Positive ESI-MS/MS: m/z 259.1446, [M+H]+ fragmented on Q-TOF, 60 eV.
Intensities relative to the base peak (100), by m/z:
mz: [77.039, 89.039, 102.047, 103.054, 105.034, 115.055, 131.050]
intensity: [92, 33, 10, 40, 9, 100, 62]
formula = C15H18N2O2
name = 1-(2H-chromene-3-carbonyl)-4-methylpiperazine
smiles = CN1CCN(C(=O)C2=Cc3ccccc3OC2)CC1
